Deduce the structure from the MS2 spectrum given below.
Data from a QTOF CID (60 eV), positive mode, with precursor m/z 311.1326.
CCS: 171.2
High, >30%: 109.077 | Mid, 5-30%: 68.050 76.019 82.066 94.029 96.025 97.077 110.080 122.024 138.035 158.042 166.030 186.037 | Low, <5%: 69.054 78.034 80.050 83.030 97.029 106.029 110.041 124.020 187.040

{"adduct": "[M+H]+", "neutral_mass": "310.1241", "precursor_ion": "C14H17F2N4O2+", "fragments": "186.037 C8H6F2NO2+; 166.030 C8H5FNO2+; 109.077 C6H9N2+; 97.077 C5H9N2+; 68.050 C4H6N+", "formula": "C14H16F2N4O2", "rdbe": "8", "groups": "amide, pyridine, pyrazole", "smiles": "Cc1n[nH]c(C)c1CNC(=O)c1cccnc1OCC(F)F"}
